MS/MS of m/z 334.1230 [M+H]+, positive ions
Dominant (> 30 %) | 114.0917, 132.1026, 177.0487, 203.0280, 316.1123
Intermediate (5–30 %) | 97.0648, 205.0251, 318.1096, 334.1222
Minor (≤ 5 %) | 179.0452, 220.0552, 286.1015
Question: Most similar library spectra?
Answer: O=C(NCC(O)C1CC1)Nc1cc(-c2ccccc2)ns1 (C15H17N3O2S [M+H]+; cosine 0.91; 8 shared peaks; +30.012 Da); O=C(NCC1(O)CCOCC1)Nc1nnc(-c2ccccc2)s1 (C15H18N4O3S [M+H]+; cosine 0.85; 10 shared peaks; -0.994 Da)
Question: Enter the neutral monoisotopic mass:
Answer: 333.1147
Question: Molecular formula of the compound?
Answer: C16H19N3O3S
Question: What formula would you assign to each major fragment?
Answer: 316.1123 C16H18N3O2S+, 203.0280 C10H7N2OS+, 177.0487 C9H9N2S+, 132.1026 C6H14NO2+, 114.0917 C6H12NO+
Question: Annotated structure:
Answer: O=C(NCC1(O)CCOCC1)Nc1ncc(-c2ccccc2)s1
Question: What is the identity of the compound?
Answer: 1-[(4-hydroxyoxan-4-yl)methyl]-3-(5-phenyl-1,3-thiazol-2-yl)urea
Question: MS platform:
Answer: Bruker timsTOF Pro 2
Question: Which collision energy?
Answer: 20 eV
Question: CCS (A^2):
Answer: 180.8
